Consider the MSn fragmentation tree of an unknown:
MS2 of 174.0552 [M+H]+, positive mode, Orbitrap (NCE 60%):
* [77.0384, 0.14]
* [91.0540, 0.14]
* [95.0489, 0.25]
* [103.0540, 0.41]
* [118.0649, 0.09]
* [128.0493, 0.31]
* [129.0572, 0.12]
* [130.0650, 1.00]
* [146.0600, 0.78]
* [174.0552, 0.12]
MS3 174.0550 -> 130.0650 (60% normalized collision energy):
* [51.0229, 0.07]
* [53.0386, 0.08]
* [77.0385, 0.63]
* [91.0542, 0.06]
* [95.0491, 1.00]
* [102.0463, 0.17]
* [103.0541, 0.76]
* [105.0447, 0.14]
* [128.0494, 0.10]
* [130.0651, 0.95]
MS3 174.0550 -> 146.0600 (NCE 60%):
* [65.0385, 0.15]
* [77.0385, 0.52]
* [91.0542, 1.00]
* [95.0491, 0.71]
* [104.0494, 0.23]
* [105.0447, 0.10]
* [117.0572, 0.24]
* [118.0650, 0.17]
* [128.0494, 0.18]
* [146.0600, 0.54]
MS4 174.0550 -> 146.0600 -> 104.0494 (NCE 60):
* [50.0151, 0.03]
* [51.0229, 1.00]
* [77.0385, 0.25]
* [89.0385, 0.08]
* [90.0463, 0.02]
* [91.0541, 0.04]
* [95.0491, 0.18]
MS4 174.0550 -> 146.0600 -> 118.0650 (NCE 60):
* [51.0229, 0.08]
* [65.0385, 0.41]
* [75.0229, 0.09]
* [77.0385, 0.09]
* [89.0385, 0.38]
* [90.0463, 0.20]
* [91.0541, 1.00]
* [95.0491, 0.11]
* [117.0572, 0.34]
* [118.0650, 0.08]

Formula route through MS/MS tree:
C10H8NO2+ -(CO2)-> C9H8N+
C10H8NO2+ -(CO)-> C9H8NO+ -(C2H2O)-> C7H6N+
C10H8NO2+ -(CO)-> C9H8NO+ -(CO)-> C8H8N+
formula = C10H7NO2
smiles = O=C(O)c1ccnc2ccccc12
name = Quinoline-4-carboxylic acid
